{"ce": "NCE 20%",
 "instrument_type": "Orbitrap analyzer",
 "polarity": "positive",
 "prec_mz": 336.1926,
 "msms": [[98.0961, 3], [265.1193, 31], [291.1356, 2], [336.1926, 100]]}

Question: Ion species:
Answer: [M+H]+
Question: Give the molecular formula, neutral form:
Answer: C18H21N7
Question: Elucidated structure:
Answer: c1cnc2nc(N3CCN(CC)CC3)nc(Nc3ccccc3)c2n1
